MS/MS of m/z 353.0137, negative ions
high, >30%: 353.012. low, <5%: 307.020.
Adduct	[M-H]-
Formula	C13H5F3N4O5
Smiles	N#Cc1c(C(F)(F)F)c([N+](=O)[O-])c(-c2cccc([N+](=O)[O-])c2)[nH]c1=O
Name	SynuClean-D
Instrument	Orbitrap ID-X
Collision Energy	NCE 20%
